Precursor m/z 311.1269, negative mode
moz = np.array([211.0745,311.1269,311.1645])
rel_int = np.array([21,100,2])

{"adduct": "[M-H]-", "neutral_mass": "312.1353", "formula": "C14H21ClN4O2", "smiles": "CC(C)(C)OC(=O)N1CCC(Nc2cc(Cl)ncn2)CC1", "instrument": "Orbitrap ID-X", "collision_energy": "NCE 20%"}
